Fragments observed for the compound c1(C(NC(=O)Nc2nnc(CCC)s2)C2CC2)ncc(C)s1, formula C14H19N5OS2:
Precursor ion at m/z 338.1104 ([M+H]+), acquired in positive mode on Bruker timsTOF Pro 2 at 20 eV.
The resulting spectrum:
144.059[8] (C5H10N3S+)
150.038[3] (C8H8NS+)
152.053[100] (C8H10NS+)
154.049[5]
169.080[4] (C8H13N2S+)
170.039[12] (C6H8N3OS+)
195.060[12] (C9H11N2OS+)
CCS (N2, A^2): 182.0
